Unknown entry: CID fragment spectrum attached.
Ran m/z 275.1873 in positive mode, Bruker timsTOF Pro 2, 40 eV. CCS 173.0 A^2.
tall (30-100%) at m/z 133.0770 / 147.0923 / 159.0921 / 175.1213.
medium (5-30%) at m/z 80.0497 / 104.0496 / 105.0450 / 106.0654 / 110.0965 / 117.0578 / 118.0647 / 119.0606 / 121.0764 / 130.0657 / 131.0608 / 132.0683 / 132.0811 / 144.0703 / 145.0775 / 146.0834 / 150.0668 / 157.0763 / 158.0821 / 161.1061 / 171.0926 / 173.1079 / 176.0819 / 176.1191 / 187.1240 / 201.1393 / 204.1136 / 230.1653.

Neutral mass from [M+H]+: 275.1873 - 1.0073 = 274.1800 Da.
Mass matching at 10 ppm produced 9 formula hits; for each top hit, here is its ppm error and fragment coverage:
C12H23FN4O2 -1.8 ppm, 19%
C15H22N4O +2.4 ppm, 87%
C8H19FN10 +8.0 ppm, 64%
Under C15H22N4O, m/z 230.1653 reads as C14H20N3+; under C8H19FN10 it has no valid formula.
Fragments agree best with C15H22N4O, which has 7 rings plus double bonds and a +2.4 ppm error.
Working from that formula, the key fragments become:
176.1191 C10H14N3+, loss of C5H9NO
159.0921 C10H11N2+, loss of C5H12N2O
147.0923 C9H11N2+, loss of C6H12N2O
133.0770 C8H9N2+, loss of C7H14N2O
131.0608 C8H7N2+, loss of C7H16N2O
121.0764 C7H9N2+, loss of C8H14N2O
105.0450 C6H5N2+, loss of C9H18N2O
Assigned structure NC(=O)c1cc(N2CCC(NCC3CC3)CC2)ccn1; molecular formula C15H22N4O.
